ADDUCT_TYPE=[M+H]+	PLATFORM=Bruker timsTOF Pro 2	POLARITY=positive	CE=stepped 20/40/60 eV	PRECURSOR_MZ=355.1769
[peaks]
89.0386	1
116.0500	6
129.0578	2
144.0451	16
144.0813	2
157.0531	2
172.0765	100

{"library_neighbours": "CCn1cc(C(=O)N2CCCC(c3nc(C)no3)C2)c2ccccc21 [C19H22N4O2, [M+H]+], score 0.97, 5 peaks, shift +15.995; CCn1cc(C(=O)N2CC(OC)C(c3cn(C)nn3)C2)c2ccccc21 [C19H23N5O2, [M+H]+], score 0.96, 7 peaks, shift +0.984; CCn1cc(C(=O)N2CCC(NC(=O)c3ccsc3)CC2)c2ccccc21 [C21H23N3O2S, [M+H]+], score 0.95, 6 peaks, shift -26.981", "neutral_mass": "354.1692", "candidate_formulas": "C18H30Cl2F2 (+1.0 ppm), C19H22N4O3 (+1.2 ppm), C15H26F3N2O2P (+3.5 ppm), C13H23N8O2P (+4.1 ppm); 53 CHNOPSFCl formulas within 10 ppm", "formula": "C19H22N4O3", "fragments": "172.0765 C11H10NO+; 144.0451 C9H6NO+; 116.0500 C8H6N+", "groups": "amide; benzene ring; indole; morpholine", "smiles": "C1C(c2nnc(C)o2)OC(C)CN1C(=O)c1cn(CC)c2ccccc12"}
